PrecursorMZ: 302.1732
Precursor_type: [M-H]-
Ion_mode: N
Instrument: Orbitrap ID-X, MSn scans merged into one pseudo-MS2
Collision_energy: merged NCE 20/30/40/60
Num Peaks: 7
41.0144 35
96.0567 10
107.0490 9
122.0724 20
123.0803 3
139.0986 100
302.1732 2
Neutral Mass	303.1808
Candidate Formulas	C14H29N3S2 (+0.6 ppm), C14H21N7O (-0.9 ppm), C19H23F2N (+2.0 ppm); 7 CHNOPSFCl formulas within 5 ppm
Formula	C14H21N7O
Precursor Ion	C14H20N7O-
Fragments	139.0986 C6H11N4-; 122.0724 C6H8N3-; 107.0490 C5H5N3-; 96.0567 C4H6N3-; 41.0144 CHN2-
Smiles	CCc1nc(C(C)NC(=O)NC2CCCc3cn[nH]c32)n[nH]1
